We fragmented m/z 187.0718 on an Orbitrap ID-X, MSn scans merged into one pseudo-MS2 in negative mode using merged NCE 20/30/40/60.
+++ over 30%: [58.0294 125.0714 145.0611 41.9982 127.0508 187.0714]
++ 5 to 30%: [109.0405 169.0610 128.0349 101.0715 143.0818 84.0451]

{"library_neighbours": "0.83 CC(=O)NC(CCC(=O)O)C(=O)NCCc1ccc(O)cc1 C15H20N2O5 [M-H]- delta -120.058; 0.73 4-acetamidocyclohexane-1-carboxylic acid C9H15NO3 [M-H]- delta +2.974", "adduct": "[M-H]-", "formula": "C7H12N2O4", "neutral_losses": "H2O (water) to 169.0610; C2H2O (ketene) to 145.0611; C5H7NO3 (pyroglutamic acid) to 58.0294", "diagnostic_ions": "41.9982 = cyanate", "rdbe": "3", "np_class": "Amino acids and Peptides > Small peptides", "smiles": "CC(=O)NC(CCC(N)=O)C(=O)O", "name": "N-Acetyl-L-glutamine", "reported_from": "Caenorhabditis elegans"}
